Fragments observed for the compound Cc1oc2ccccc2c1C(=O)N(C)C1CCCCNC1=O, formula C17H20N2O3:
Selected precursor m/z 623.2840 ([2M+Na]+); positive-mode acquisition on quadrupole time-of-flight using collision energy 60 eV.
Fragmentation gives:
159.0450/54[C10H7O2+]  184.1364/9  187.0883/9[C11H11N2O+]  323.1376/100[C17H20N2NaO3+]
